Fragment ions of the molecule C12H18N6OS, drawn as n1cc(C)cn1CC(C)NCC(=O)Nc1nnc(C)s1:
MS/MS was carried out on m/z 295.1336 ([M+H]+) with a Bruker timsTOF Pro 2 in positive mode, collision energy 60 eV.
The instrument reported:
intense [over 30%]: 116.028 [C3H6N3S+] 95.061 [C5H7N2+] 75.002 99.002 [C3H3N2S+] 123.092 [C7H11N2+]
moderate [5 to 30%]: 70.066 [C4H8N+] 83.061 [C4H7N2+] 142.007 [C4H4N3OS+]
CCS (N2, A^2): 172.0
